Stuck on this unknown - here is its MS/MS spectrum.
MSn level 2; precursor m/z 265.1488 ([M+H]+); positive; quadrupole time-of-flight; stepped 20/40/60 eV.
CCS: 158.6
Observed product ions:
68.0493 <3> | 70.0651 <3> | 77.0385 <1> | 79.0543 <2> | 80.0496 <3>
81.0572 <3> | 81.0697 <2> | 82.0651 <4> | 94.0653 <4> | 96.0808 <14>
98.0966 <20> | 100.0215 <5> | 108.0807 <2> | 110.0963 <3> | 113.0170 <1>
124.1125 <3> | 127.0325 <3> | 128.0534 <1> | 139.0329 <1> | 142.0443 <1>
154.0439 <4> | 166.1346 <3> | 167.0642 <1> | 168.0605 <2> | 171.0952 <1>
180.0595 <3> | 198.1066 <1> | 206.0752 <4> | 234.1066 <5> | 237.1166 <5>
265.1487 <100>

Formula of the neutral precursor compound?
C13H20N4S
Putative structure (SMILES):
CN1C2CCC1CN(c1nc(C3CC3)ns1)CC2
